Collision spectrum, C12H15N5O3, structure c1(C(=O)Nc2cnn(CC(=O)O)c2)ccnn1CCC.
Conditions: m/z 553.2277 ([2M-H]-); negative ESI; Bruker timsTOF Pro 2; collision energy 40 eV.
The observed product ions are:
- +++ (above 30% of base peak): 276.112 232.120
- ++ (5-30%): 205.109 152.087 152.082
- + (below 5%): 204.113 122.036 109.076
